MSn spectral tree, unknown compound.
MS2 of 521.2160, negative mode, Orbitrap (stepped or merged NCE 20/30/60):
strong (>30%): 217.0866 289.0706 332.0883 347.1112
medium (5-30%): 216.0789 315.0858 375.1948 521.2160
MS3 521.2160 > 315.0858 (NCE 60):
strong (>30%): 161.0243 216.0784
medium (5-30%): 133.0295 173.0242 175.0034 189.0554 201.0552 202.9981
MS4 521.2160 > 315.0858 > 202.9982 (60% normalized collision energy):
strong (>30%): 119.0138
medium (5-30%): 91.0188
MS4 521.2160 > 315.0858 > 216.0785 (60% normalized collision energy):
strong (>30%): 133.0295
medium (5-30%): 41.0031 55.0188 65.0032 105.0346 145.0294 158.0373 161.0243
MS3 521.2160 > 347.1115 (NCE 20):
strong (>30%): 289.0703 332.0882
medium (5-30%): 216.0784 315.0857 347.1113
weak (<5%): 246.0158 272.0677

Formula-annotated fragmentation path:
C30H33O8- -(C13H18O2)-> C17H15O6- -(C4H3O3)-> C13H12O3-
C30H33O8- -(C12H14O)-> C18H19O7-
{"adduct": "[M-H]-", "formula": "C30H34O8", "class": "Phenols / Benzenediols", "smiles": "COC(=O)C1(Cc2ccc(O)c(CC=C(C)C)c2)OC(=O)C(OC)=C1c1cc(O)c(O)c(CC=C(C)C)c1"}
